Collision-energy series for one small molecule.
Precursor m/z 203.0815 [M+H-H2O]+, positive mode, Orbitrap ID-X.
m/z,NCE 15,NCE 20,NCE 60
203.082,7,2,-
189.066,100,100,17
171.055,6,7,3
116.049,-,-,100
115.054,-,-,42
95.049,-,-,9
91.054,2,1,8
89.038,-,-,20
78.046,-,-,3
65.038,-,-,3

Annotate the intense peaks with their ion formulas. 189.066 C10H9N2O2+; 89.038 C7H5+. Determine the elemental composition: C11H12N2O3. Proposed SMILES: O=C(Nc1cccc(C(=O)O)c1)NC1CC1. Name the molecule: 3-[(cyclopropylcarbamoyl)amino]benzoic acid.
